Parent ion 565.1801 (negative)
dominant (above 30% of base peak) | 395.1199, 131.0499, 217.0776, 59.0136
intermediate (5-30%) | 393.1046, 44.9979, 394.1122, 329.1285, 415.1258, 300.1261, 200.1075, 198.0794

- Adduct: [M+HCOO]-
- Monoisotopic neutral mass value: 520.1821
- MolecularFormula: C26H27F3N2O6
- Is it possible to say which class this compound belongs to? Indoles and derivatives / N-alkylindoles
- Structure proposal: CC(C)(CO)c1cc2cc(NC(=O)C3(c4ccc5c(c4)OC(F)(F)O5)CC3)c(F)cc2n1CC(O)CO
- What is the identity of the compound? Tezacaftor
- MS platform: Orbitrap ID-X
- Collision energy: NCE 60
